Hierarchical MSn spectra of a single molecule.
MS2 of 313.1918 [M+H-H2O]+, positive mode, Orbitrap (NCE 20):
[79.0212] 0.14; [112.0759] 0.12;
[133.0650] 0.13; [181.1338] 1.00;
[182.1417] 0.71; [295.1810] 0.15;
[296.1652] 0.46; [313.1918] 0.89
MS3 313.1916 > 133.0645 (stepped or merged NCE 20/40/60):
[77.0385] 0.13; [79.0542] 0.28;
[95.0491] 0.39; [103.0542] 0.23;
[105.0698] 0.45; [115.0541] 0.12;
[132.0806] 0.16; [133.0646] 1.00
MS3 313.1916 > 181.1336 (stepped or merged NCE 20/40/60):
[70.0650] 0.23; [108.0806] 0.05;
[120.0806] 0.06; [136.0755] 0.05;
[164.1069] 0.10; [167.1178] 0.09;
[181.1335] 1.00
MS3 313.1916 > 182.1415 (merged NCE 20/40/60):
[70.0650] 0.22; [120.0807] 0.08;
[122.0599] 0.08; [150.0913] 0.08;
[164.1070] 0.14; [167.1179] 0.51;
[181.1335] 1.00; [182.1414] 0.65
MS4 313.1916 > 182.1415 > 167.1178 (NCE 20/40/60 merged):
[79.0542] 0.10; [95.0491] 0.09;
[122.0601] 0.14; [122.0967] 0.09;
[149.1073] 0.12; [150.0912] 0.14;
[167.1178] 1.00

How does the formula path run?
C19H25N2O2+ -(C10H16N2O)-> C9H9O+
C19H25N2O2+ -(C9H8O)-> C10H17N2O+
C19H25N2O2+ -(C9H7O)-> C10H18N2O+ -(CH3)-> C9H15N2O+
{"formula": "C19H26N2O3", "smiles": "CC1(C)C2OCCCC2C1(N)C(=O)NC1c2ccccc2CC1O"}
